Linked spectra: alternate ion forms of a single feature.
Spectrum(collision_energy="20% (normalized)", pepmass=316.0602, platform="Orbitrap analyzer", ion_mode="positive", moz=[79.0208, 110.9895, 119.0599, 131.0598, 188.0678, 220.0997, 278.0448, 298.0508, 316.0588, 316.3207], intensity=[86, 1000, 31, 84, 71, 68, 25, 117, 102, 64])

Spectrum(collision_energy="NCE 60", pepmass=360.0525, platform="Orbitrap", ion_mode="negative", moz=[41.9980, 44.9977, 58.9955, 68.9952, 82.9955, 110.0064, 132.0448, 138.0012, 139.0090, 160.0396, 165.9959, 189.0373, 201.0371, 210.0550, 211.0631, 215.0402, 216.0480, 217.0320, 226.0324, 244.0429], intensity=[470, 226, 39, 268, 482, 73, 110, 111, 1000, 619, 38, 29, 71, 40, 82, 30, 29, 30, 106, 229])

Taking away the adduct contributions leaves 315.0529 from 316.0602 as [M+H]+; 315.0543 from 360.0525 as [M+HCOO]-.
Question: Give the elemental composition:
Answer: C14H12F3NO2S
Question: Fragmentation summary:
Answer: from the [M+HCOO]- precursor, 160.0396 C9H6NO2-, 132.0448 C8H6NO-, 68.9952 CF3-, 41.9980 CNO-
Question: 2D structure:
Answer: O=C(NCC(O)(c1ccccc1)C(F)(F)F)c1ccsc1
